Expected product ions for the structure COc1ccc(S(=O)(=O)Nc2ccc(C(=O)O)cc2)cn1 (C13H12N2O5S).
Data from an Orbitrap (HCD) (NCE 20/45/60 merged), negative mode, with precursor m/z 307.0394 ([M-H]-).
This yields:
    (307.0396 1000)
    (184.0635 243)
    (248.0254 162)
    (92.0500 144)
    (263.0491 137)
    (92.0136 99)
    (183.0557 66)
    (50.0031 56)
